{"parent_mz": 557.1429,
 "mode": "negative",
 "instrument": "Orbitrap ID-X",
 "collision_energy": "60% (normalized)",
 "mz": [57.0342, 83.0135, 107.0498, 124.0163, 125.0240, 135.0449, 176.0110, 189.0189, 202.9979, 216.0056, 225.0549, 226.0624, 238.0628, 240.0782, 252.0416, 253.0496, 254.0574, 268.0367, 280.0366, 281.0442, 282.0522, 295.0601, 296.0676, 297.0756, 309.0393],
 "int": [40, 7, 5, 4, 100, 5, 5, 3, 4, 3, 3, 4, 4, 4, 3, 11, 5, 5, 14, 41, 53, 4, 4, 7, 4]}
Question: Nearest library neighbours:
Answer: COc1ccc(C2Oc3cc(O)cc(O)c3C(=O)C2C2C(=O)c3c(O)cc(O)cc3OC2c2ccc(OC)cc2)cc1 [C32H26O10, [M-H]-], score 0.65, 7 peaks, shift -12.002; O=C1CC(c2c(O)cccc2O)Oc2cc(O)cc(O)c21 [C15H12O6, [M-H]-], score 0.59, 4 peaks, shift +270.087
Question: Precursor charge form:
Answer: [M-H]-
Question: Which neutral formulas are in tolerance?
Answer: C29H32Cl2N2O3S (-1.6 ppm), C14H27ClF4N10O5S (-1.7 ppm), C19H31F4O12P (+2.2 ppm), C18H30N4O14S (+4.0 ppm), C31H26O10 (-4.3 ppm); 359 CHNOPSFCl formulas within 5 ppm
Question: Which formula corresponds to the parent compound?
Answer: C31H26O10
Question: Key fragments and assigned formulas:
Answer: 282.0522 C16H10O5-, 281.0442 C16H9O5-, 125.0240 C6H5O3-
Question: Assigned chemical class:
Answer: Phenylpropanoids and polyketides > Isoflavonoids > Pyranoisoflavonoids
Question: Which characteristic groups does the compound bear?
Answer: ketone; phenol; alcohol; methoxy; benzene ring
Question: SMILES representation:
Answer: COc1ccc(C2Oc3cc(O)cc(O)c3C(=O)C2c2c(O)cc3c(c2O)CC(O)C(c2ccc(O)cc2)O3)cc1
